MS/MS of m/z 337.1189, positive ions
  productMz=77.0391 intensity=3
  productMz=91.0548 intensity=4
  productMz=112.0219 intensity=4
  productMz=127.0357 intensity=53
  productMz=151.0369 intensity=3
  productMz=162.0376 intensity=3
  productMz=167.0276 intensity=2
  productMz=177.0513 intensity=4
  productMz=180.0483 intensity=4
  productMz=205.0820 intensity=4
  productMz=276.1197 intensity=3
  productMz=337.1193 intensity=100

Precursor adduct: [M+H]+. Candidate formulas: C17H18F2N2OS (+2.5 ppm), C11H21ClN6O2S (-5.7 ppm), C10H19F3N2O7 (-8.4 ppm), C14H14F2N6O2 (-8.9 ppm), C16H17F5O2 (-9.7 ppm); 79 CHNOPSFCl formulas within 10 ppm. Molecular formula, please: C17H18F2N2OS. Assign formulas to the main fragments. 180.0483 C9H10NOS+; 127.0357 C7H5F2+; 112.0219 C5H6NS+; 91.0548 C7H7+. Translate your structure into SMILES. CN(Cc1ccc(F)c(F)c1)C(=O)c1scnc1C1CCCC1. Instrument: Bruker timsTOF Pro 2. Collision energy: 20/40/60 eV combined. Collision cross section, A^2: 177.6.
